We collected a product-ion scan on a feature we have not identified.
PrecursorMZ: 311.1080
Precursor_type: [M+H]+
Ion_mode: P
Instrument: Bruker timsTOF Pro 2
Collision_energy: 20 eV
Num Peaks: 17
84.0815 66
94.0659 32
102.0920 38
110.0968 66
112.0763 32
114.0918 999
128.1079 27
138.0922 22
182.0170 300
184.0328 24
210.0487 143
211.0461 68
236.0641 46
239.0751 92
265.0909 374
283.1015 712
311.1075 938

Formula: C14H16ClFN4O
Smiles: OC1CCN(Cc2cn(-c3ccc(Cl)cc3F)nn2)CC1
